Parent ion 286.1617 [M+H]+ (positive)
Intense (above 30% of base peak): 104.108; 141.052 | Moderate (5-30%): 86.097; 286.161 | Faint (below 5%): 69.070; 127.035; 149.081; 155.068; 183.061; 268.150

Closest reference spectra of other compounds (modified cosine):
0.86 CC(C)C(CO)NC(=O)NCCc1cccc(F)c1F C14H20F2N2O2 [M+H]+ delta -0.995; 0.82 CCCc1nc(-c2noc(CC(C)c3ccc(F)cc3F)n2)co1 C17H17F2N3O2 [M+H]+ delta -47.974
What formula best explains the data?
C15H21F2NO2
Main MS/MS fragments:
141.052 C8H7F2+, 104.108 C5H14NO+, 86.097 C5H12N+, 69.070 C5H9+
Translate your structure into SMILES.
c1cc(F)cc(F)c1C(C)CC(=O)NC(CO)C(C)C
Give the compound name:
3-(2,4-difluorophenyl)-N-[(2S)-1-hydroxy-3-methylbutan-2-yl]butanamide
MS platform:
Bruker timsTOF Pro 2
CE:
20 eV
Collision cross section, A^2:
160.4
